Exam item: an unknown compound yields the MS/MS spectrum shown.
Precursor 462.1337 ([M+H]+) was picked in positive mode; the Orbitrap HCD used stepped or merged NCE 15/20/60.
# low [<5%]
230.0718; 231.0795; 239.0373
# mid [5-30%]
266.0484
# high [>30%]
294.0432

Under [M+H]+, neutral M equals 462.1337 - 1.0073 = 461.1264 Da.
Elemental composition C24H20ClN5O3 (+2.1 ppm, RDBE 17), picked from 147 formulas within 5 ppm.
Fragment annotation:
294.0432 C16H9ClN3O+, loss of C8H12N2O2
266.0484 C15H9ClN3+, loss of C9H12N2O3
Confirmed: COc1ccc(CNC(=O)c2cc(-c3cncc(Cl)c3)cnc2-c2ccccn2)nc1OC (C24H20ClN5O3).
